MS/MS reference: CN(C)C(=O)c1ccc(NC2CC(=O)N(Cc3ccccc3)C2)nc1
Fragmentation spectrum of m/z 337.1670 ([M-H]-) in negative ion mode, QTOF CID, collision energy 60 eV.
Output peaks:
S (>30%) | 164.0831; 148.0518; 92.0378
M (5-30%) | 149.0591; 120.0332; 91.0302
W (<5%) | 137.0719; 96.0452
